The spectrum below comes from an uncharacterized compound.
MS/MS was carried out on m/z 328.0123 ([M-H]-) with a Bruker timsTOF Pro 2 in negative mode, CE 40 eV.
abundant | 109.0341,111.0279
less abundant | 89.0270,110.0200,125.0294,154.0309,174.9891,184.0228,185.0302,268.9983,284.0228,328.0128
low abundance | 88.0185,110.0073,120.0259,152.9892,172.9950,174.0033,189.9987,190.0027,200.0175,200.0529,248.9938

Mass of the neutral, [M-H]- basis: 328.0123 + 1.0073 = 329.0196 Da
Filtering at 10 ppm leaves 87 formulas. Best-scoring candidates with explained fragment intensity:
C9H9F2NO10 +0.4 ppm, 100%
C12H12Cl2F3NO2 -0.4 ppm, 100%
C13H12FNO4S2 +1.2 ppm, 100%
C10H13F2NO5S2 -2.3 ppm, 100%
C12H11NO8S -2.9 ppm, 100%
Fragment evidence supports C13H12FNO4S2 and C9H9F2NO10 equally; accepted formula C13H12FNO4S2 at +1.2 ppm with RDBE 8.
Here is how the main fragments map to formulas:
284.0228 C12H11FNO2S2-, loss of carbon dioxide (CO2)
174.9891 C6H7O2S2-, loss of C7H4FNO2
154.0309 C7H5FNO2-, loss of C6H6O2S2
152.9892 C6H3NO2S-, loss of C7H8FO2S
111.0279 C6H7S-, loss of C7H4FNO4S
110.0200 C6H6S-, loss of C7H5FNO4S
89.0270 C6H3N-, loss of C7H8FO4S2
Proposed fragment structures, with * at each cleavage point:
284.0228 *c1ccc(F)c(NS(=O)(=O)c2ccc(CC)s2)c1
174.9891 *S(=O)(=O)c1ccc(CC)s1
154.0309 *Nc1cc(C(=O)O)ccc1F
111.0279 *c1ccc(CC)s1
Hence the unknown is CCc1ccc(S(=O)(=O)Nc2cc(C(=O)O)ccc2F)s1, corresponding to C13H12FNO4S2.
